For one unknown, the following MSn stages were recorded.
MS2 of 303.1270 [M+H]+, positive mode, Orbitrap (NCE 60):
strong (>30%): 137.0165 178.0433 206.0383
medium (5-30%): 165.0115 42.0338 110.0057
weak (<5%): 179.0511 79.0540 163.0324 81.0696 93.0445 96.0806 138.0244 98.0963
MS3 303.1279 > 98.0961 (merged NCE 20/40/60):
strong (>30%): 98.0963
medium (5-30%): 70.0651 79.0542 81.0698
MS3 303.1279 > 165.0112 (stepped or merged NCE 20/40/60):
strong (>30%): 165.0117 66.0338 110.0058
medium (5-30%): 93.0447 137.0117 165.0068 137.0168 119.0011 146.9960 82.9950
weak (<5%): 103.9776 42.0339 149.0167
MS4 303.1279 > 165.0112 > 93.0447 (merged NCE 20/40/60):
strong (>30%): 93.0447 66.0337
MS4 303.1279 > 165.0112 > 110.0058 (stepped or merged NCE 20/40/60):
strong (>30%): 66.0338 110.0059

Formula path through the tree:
C15H19N4OS+ -(C9H7N3OS)-> C6H12N+
Formula: C15H18N4OS
Smiles: Cc1nc(N)c2c(C)c(C(=O)N3CCCC4CC43)sc2n1
